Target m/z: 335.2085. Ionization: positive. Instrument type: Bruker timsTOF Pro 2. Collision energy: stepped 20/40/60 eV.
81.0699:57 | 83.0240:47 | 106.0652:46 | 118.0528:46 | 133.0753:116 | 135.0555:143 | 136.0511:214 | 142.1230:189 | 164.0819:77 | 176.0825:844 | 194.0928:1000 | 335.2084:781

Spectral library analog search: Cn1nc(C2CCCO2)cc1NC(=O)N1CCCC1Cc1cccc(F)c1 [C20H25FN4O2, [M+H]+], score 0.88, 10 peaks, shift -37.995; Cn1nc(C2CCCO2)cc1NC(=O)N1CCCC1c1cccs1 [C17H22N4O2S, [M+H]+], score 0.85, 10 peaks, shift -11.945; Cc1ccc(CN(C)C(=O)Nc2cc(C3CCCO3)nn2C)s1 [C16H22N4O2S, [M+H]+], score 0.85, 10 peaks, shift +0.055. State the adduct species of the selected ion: [M+H]+. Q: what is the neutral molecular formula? C17H26N4O3. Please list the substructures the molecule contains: urea, morpholine, pyrazole. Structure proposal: Cn1nc(C2CCCO2)cc1NC(=O)N1CCOC2(CCCC2)C1.
